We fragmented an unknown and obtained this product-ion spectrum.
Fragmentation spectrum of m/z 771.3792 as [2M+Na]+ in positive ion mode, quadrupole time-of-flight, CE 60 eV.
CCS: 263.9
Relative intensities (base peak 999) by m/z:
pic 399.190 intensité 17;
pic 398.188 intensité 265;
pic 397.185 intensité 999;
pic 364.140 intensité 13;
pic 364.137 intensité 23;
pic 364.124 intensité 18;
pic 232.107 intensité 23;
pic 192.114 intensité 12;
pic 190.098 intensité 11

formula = C19H26N4O4
smiles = CCOc1ccccc1C(=O)NCC(=O)N1CCCC(N2CCNC2=O)C1
name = 2-ethoxy-N-{2-oxo-2-[3-(2-oxoimidazolidin-1-yl)piperidin-1-yl]ethyl}benzamide
